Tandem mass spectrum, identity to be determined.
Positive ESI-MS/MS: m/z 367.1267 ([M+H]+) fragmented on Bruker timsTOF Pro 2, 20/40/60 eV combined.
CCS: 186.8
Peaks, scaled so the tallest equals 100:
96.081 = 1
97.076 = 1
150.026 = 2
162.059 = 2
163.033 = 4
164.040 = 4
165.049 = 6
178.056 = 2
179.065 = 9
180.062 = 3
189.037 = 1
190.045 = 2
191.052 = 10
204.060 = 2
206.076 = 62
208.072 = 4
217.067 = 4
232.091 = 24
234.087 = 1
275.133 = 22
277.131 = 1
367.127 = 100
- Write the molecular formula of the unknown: C16H22N4O2S2
- Connectivity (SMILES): CCc1cc2c(N3CCN(C4CCS(=O)(=O)C4)CC3)ncnc2s1
